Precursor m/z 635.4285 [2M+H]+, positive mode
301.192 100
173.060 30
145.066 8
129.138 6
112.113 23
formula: C18H27N3O2
fragments: 301.192 C18H25N2O2+, 173.060 C11H9O2+, 112.113 C7H14N+
smiles: COc1cccc2c1CCC2(N)C(=O)NCCC1CCNCC1
instrument: Bruker timsTOF Pro 2
collision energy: 60 eV
ccs: 246.8
